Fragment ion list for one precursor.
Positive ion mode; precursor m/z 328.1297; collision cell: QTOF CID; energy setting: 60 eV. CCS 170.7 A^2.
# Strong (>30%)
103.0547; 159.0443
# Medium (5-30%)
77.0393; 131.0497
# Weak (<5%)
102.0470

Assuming [M+H]+, subtracting the adduct gives 328.1297 - 1.0073 = 327.1224 Da for the neutral.
At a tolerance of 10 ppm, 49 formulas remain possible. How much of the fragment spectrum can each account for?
C10H17N9O2S -0.5 ppm, 100%
C17H17N3O4 +1.6 ppm, 100%
C14H18FN3O5 -1.9 ppm, 100%
Candidate C17H17N3O4 preferred (+1.6 ppm, RDBE 11); candidates such as C10H17N9O2S achieve the same coverage only with more heteroatom kinds.
Observed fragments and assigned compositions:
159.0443 C10H7O2+, loss of C7H11N3O2
131.0497 C9H7O+, loss of C8H11N3O3
103.0547 C8H7+, loss of C9H11N3O4
102.0470 C8H6+, loss of C9H12N3O4
77.0393 C6H5+, loss of C11H13N3O4; phenyl
Portions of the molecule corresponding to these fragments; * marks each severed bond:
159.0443 *C(=O)c1c(C)oc2ccccc12
131.0497 *c1c(C)oc2ccccc12
Annotated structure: 2-methyl-N-[(3S,4S)-4-(1H-pyrazol-4-yloxy)oxolan-3-yl]-1-benzofuran-3-carboxamide (C17H17N3O4), Cc1oc2ccccc2c1C(=O)NC1COCC1Oc1cn[nH]c1
